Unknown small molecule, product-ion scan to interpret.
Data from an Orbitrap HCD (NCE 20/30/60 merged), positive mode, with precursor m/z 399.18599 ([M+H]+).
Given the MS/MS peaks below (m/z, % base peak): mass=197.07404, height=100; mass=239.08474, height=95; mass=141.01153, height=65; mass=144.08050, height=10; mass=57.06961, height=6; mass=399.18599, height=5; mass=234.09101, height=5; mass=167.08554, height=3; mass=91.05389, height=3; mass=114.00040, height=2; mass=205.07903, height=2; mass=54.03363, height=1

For [M+H]+ the neutral molecule weighs 399.18599 - 1.0073 = 398.1787.
With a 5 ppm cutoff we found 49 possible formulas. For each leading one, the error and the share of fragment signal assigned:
C18H27FN4O3S -0.2 ppm, 98%
C19H31N2O3PS -1.5 ppm, 98%
C20H31ClN2O2S -1.9 ppm, 97%
C21H26N4O2S +2.7 ppm, 100%
C21H26N4O2S was retained as the molecular formula: +2.7 ppm, RDBE 11, best fragment agreement.
Fragment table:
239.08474 C11H15N2O2S+, loss of C10H12N2
197.07404 C9H13N2OS+, loss of C12H14N2O
144.08050 C10H10N+, loss of C11H17N3O2S
141.01153 C5H5N2OS+, loss of C16H22N2O
57.06961 C4H9+, loss of C17H18N4O2S; butyl cation
Possible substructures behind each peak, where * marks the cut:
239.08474 *C(=O)c1sc(N(CC(C)C)C(C)=O)nc1C
144.08050 *CCc1c[nH]c2ccccc12
141.01153 *NC(=O)c1sc(*)nc1C
57.06961 *CC(C)C
Answer: C21H26N4O2S, CC(=O)N(CC(C)C)c1nc(C)c(C(=O)NCCc2c[nH]c3ccccc23)s1
Name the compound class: Indoles
